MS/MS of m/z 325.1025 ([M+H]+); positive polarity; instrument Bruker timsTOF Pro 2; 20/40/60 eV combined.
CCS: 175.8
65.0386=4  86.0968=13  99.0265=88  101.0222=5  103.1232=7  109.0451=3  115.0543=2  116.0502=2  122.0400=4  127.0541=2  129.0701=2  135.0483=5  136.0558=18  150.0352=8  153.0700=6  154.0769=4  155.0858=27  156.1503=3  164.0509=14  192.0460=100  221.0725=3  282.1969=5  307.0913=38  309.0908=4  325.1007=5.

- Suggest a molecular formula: C15H17FN2O3S
- Structurally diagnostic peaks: 109.0451 = fluorobenzyl
- Rings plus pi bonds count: 8
- What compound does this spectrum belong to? 7-fluoro-N-[(3-hydroxythiolan-3-yl)methyl]-2-oxo-1,2,3,4-tetrahydroquinoline-6-carboxamide
- Proposed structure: O=C1CCc2cc(C(=O)NCC3(O)CCSC3)c(F)cc2N1
